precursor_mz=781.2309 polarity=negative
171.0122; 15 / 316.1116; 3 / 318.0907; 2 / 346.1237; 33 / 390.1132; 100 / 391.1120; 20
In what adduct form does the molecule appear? [2M-H]-. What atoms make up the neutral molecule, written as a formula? C18H21N3O5S. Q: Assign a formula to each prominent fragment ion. 390.1132 C18H20N3O5S-; 171.0122 C7H7O3S-. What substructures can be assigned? carboxylic acid, methoxy, tertiary amine, sulfonamide, benzene ring, pyridine, piperazine. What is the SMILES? COc1ccc(S(=O)(=O)N2CCN(Cc3ncccc3C(=O)O)CC2)cc1. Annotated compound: 2-{[4-(4-methoxybenzenesulfonyl)piperazin-1-yl]methyl}pyridine-3-carboxylic acid. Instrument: Bruker timsTOF Pro 2. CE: stepped 20/40/60 eV. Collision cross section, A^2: 267.5.
